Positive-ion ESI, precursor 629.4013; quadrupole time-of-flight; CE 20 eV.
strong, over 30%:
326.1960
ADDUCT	[2M+Na]+
FORMULA	C16H25N5O
